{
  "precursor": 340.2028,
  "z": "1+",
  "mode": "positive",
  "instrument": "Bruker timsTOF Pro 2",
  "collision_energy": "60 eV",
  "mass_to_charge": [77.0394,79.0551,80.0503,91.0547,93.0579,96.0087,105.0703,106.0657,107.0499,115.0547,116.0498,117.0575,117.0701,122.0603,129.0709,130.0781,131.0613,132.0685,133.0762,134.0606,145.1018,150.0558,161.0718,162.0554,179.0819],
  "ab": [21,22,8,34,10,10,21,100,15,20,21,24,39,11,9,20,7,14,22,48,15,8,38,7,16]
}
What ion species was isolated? [M+H]+. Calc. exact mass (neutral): 339.1947. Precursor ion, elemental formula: C20H26N3O2+. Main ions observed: 161.0718 C9H9N2O+, 134.0606 C8H8NO+, 133.0762 C8H9N2+, 117.0701 C9H9+, 117.0575 C8H7N+, 106.0657 C7H8N+, 91.0547 C7H7+, 79.0551 C6H7+. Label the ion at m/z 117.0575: C8H7N+. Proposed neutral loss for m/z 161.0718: C11H17NO. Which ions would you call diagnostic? 91.0547 = benzyl/tropylium, 77.0394 = phenyl. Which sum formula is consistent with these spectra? C20H25N3O2. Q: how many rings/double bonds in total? 10. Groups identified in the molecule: amide, secondary amine, benzene ring, piperidine, pyrrolidine. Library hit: 4-[4-(2-methyl-3-phenylpyrrolidine-1-carbonyl)-1,3-oxazol-5-yl]piperidine. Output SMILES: CC1C(c2ccccc2)CCN1C(=O)c1ncoc1C1CCNCC1.
